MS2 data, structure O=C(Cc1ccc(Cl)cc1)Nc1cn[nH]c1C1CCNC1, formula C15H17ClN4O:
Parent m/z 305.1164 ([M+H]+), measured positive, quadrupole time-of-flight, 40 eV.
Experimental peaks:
m/z	intensidade
125.016	100
124.087	58
153.114	20
136.088	16
276.091	16
107.061	10
119.061	9
97.076	9
139.032	8
134.072	7
161.083	6
109.076	5
162.090	5
103.054	3
80.049	3
110.072	3
244.066	3
82.065	3
96.056	3
258.079	3
Ion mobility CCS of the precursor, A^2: 172.0
